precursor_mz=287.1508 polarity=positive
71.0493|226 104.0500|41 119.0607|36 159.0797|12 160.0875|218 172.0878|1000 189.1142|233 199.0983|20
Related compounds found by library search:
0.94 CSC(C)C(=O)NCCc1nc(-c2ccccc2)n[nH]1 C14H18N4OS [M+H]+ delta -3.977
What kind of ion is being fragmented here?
[M+H]+
Which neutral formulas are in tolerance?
C9H24Cl2N6 (-1.5 ppm), C15H18N4O2 (+1.9 ppm), C14H22O6 (+6.6 ppm), C8H15FN10O (+7.3 ppm), C9H23ClN4O4 (+9.6 ppm); 23 CHNOPSFCl formulas within 10 ppm
Composition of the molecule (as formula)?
C15H18N4O2
Can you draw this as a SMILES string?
O=C(NCCc1nc(-c2ccccc2)n[nH]1)C1CCCO1
Which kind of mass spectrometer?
Bruker timsTOF Pro 2
Which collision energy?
40 eV
CCS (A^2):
168.3
